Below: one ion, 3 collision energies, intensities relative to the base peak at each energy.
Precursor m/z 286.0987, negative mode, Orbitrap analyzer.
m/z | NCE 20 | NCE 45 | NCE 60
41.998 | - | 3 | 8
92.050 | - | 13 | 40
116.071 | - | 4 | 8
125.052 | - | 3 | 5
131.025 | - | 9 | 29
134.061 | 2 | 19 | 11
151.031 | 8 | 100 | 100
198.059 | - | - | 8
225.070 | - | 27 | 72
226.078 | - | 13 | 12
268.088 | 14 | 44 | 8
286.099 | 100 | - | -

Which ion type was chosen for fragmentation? [M-H]-. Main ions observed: 268.088 C15H11FN3O-; 226.078 C13H9FN3-; 134.061 C8H8NO-; 131.025 C7H3N2O-; 92.050 C6H6N-. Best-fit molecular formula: C15H14FN3O2. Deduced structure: c1(NC(C)=O)ccc(C(=O)Nc2ccc(F)cc2N)cc1.
